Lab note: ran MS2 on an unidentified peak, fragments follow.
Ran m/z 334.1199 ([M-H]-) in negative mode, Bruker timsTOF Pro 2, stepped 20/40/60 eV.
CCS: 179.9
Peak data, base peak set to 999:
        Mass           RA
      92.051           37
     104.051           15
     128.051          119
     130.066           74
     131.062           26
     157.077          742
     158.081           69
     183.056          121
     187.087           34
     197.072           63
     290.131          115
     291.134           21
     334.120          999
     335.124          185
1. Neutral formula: C19H17N3O3
2. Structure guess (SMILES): O=C(Cc1cnn(-c2ccccc2)c1)NCc1ccc(C(=O)O)cc1
